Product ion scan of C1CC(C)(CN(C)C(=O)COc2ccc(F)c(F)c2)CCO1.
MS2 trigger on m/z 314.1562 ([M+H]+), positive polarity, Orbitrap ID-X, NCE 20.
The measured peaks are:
Large (>30%):
314.1561
Medium (5-30%):
44.0493,95.0851,113.0956,186.0722,202.0670,214.0671
Small (<5%):
69.0695,143.0300,296.1459
